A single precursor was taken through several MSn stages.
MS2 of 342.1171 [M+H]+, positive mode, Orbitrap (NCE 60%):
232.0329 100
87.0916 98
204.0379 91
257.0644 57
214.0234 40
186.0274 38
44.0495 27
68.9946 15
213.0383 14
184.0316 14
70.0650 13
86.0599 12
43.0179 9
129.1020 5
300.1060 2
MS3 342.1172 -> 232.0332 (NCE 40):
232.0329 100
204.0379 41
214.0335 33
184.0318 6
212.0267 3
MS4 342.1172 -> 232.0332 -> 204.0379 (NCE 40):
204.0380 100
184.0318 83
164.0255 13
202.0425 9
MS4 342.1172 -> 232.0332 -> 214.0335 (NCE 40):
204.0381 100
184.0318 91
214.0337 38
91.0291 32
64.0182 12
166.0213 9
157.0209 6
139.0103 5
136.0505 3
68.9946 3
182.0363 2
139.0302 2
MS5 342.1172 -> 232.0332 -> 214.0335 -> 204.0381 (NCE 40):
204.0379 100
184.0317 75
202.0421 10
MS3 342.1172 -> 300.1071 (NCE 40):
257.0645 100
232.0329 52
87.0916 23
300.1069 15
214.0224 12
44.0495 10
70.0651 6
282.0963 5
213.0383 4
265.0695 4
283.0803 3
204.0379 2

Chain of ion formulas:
C14H15F3N5O2+ -(C2H2O)-> C12H13F3N5O+
1. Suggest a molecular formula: C14H14F3N5O2
2. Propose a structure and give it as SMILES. CC(=O)N1CCN(C(=O)c2cncc3[nH]c(C(F)(F)F)nc23)CC1
